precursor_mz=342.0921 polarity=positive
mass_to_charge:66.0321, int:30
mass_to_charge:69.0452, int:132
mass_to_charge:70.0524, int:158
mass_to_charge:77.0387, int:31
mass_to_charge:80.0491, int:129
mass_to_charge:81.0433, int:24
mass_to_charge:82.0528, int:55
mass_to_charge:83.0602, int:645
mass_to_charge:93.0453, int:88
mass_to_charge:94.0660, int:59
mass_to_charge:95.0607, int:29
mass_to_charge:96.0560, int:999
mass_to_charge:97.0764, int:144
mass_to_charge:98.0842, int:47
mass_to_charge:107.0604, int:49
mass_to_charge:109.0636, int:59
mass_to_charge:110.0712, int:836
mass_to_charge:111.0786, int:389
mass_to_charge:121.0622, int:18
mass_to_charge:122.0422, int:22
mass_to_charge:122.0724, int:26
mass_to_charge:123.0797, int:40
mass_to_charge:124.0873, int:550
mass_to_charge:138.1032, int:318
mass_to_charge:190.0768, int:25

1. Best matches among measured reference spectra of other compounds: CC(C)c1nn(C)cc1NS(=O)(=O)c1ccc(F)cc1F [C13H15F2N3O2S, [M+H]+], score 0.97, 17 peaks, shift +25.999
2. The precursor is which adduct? [M+H]+
3. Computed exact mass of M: 341.0846
4. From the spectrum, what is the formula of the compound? C14H16FN3O4S
5. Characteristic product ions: 77.0387 = phenyl
6. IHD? 8
7. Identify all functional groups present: carboxylic acid, sulfonamide, benzene ring, pyrazole, aryl fluoride
8. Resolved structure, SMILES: CC(C)c1nn(C)cc1NS(=O)(=O)c1cccc(C(=O)O)c1F
9. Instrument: Bruker timsTOF Pro 2
10. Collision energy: 60 eV
11. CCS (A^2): 173.5
